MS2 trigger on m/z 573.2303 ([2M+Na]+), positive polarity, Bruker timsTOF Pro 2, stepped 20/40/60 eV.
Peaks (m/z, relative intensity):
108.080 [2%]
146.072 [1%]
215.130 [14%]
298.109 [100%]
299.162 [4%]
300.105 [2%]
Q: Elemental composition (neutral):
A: C12H21NO4S
Q: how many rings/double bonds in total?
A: 3
Q: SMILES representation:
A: O=C(CS(=O)(=O)C1CCOCC1)N1CCCCC1
